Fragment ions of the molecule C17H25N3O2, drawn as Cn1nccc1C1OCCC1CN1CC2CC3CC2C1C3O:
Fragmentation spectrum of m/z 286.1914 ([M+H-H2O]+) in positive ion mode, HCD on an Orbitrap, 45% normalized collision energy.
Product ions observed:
> 30 %:
147.092 [C9H11N2+] / 149.107 [C9H13N2+] / 152.107 [C9H14NO+] / 286.191 [C17H24N3O+]
5–30 %:
93.070 [C7H9+] / 95.060 [C5H7N2+] / 108.081 [C7H10N+] / 138.091 [C8H12NO+] / 140.107 [C8H14NO+] / 150.091 [C9H12NO+] / 190.122 [C12H16NO+] / 214.134 [C13H16N3+]
